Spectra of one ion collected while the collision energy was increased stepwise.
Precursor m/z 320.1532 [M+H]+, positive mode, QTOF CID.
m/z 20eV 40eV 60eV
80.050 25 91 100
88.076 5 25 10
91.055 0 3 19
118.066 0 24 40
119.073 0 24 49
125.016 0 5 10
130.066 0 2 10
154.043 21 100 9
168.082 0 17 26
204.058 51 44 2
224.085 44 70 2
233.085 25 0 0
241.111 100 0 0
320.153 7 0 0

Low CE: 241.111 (C12H18ClN2O+) most intense. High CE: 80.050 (C5H6N+) most intense.
Question: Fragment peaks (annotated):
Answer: 241.111 C12H18ClN2O+; 233.085 C13H14ClN2+; 224.085 C12H15ClNO+; 204.058 C12H11ClN+; 168.082 C12H10N+; 154.043 C8H9ClN+; 125.016 C7H6Cl+; 119.073 C8H9N+
Question: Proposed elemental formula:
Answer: C17H22ClN3O
Question: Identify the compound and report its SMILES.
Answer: Clc1ccccc1C(CNCc1cc[nH]c1)N1CCOCC1
